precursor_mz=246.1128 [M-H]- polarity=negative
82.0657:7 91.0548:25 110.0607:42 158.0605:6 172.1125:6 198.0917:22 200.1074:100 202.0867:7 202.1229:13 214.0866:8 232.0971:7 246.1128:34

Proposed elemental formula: C14H17NO3. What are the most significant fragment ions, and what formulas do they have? 214.0866 C13H12NO2-; 202.1229 C13H16NO-; 202.0867 C12H12NO2-; 200.1074 C13H14NO-; 198.0917 C13H12NO-; 110.0607 C6H8NO-; 91.0548 C7H7-; 82.0657 C5H8N-. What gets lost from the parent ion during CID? CO2 (carbon dioxide) to 202.1229, CH2O2 (formic acid (or H2O + CO)) to 200.1074. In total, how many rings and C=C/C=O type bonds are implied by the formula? 7. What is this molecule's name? 1-(3-METHYLBENZOYL)PIPERIDINE-2-CARBOXYLIC ACID. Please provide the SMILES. Cc1cccc(C(=O)N2CCCCC2C(=O)O)c1. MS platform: Orbitrap ID-X. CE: NCE 30%.
